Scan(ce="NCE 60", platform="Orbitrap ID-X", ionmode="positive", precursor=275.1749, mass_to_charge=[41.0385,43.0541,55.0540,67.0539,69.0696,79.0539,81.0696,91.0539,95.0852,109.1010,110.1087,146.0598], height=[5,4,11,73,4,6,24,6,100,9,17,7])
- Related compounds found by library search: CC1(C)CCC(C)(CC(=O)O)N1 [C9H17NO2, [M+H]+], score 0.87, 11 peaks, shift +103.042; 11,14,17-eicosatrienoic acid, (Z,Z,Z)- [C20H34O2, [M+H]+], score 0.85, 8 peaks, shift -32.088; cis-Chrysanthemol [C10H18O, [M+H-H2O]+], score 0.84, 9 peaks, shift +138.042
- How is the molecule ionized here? [M+H]+
- Give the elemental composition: C16H22N2O2
- Fragmentation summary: 95.0852 C7H11+, 81.0696 C6H9+, 67.0539 C5H7+
- What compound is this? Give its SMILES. CC1(C)C(N)C(C)(C)C1Oc1ccc(C#N)c(OC)c1
